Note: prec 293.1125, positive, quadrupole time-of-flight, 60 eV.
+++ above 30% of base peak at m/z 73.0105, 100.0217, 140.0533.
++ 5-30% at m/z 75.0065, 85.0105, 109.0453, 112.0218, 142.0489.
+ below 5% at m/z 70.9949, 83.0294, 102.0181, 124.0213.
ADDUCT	[M+H]+
NEUTRAL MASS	292.1046
PRECURSOR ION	C15H18FN2OS+
FRAGMENTS	140.0533 C7H10NS+, 109.0453 C7H6F+, 100.0217 C4H6NS+
DIAGNOSTIC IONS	109.0453 = fluorobenzyl
FORMULA	C15H17FN2OS
RDBE	8
GROUPS	amide, benzene ring, thiazole, aryl fluoride
SMILES	Cc1cnc(C(C)(C)NC(=O)Cc2ccc(F)cc2)s1
